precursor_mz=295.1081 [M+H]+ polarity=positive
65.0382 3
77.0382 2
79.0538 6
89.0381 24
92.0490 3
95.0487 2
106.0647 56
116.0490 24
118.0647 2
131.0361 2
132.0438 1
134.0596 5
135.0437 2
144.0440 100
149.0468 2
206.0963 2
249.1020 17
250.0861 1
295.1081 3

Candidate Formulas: C11H19ClF4O2 (-0.5 ppm), C10H14N8OS (-1.0 ppm), C17H14N2O3 (+1.3 ppm), C6H17ClF2N6O3 (-3.6 ppm); 21 CHNOPSFCl formulas within 5 ppm
Formula: C17H14N2O3
Precursor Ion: C17H15N2O3+
Fragments: 249.1020 C16H13N2O+; 144.0440 C9H6NO+; 134.0596 C8H8NO+; 116.0490 C8H6N+; 106.0647 C7H8N+; 89.0381 C7H5+; 79.0538 C6H7+
Rdbe: 12
Groups: carboxylic acid, amide, benzene ring, indole
Smiles: O=C(NC(C(=O)O)c1ccccc1)c1cc2ccccc2[nH]1
Instrument: Orbitrap ID-X
Collision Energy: stepped or merged NCE 15/20/60
